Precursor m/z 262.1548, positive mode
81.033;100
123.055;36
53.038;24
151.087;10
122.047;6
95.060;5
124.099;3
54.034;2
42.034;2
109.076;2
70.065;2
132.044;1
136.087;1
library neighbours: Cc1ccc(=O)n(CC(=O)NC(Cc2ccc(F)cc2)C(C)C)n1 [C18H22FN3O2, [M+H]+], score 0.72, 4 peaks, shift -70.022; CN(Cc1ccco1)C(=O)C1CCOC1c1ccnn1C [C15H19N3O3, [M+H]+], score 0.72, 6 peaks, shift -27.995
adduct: [M+H]+
neutral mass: 261.1477
candidate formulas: C14H19N3O2 (-0.8 ppm), C7H19N9S (-3.4 ppm), C9H19F4N3O (+4.2 ppm); 4 CHNOPSFCl formulas within 5 ppm
formula: C14H19N3O2
precursor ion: C14H20N3O2+
fragments: 123.055 C6H7N2O+, 81.033 C5H5O+, 53.038 C4H5+
groups: amide, furan, pyrazole
smiles: CCn1nc(C)c(C(=O)N(C)Cc2ccoc2)c1C
instrument: Orbitrap ID-X
collision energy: 60% (normalized)
